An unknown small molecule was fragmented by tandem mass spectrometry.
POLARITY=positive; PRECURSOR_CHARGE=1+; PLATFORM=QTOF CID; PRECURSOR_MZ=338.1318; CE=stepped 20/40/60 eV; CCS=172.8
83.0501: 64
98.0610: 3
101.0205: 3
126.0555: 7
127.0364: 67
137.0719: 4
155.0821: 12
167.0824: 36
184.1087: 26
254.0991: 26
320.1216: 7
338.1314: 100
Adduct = [M+H]+
Neutral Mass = 337.1238
Precursor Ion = C16H18F2N3O3+
Fragments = 254.0991 C13H14F2NO2+, 127.0364 C7H5F2+, 83.0501 C5H7O+
Formula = C16H17F2N3O3
Rdbe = 9
Groups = amide; benzene ring; aryl fluoride
Smiles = C(C(=O)NCC1CCOC1c1nc(C)no1)c1cccc(F)c1F
